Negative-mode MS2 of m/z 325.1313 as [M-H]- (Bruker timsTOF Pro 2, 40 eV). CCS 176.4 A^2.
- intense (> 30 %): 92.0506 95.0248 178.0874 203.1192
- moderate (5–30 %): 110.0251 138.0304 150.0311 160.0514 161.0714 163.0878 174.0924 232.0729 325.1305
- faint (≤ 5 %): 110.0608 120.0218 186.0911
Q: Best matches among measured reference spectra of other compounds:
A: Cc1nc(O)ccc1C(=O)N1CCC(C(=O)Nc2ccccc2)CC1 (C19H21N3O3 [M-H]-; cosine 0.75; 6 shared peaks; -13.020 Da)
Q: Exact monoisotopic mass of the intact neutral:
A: 326.1379
Q: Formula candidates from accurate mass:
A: C17H18N4O3 (+2.1 ppm), C16H22O7 (+6.2 ppm), C14H24F2O4S (+6.9 ppm); 45 CHNOPSFCl formulas within 10 ppm
Q: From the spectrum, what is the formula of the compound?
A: C17H18N4O3
Q: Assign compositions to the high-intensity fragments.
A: 232.0729 C11H10N3O3-; 203.1192 C12H15N2O-; 174.0924 C11H12NO-; 163.0878 C9H11N2O-; 160.0514 C8H6N3O-; 150.0311 C6H4N3O2-; 95.0248 C4H3N2O-; 92.0506 C6H6N-
Q: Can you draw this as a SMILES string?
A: O=C(Nc1ccccc1)C1CCCN(C(=O)c2ccc(=O)[nH]n2)C1
Q: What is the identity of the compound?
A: 1-(6-oxo-1,6-dihydropyridazine-3-carbonyl)-N-phenylpiperidine-3-carboxamide
